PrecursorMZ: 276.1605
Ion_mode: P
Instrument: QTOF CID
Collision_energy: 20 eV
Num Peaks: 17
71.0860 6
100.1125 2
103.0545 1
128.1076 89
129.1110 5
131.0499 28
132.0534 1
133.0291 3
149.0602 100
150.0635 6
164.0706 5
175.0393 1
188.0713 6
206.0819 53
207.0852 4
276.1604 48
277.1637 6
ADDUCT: [M+H]+
FORMULA: C16H21NO3
FRAGMENTS: 206.0819 C11H12NO3+; 188.0713 C11H10NO2+; 164.0706 C9H10NO2+; 149.0602 C9H9O2+; 133.0291 C8H5O2+; 131.0499 C9H7O+; 128.1076 C7H14NO+; 71.0860 C5H11+
SMILES: C1(=O)OC(CC(=O)N(C)C(CC)CC)c2ccccc21
